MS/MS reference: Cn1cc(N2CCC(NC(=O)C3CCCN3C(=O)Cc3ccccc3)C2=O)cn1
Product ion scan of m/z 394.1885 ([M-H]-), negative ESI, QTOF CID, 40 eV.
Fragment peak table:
tall (30-100%)	139.088 [C7H11N2O-] / 276.146 [C13H18N5O2-]
medium (5-30%)	117.033
short (0-5%)	167.093 [C7H11N4O-]
CCS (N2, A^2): 200.9
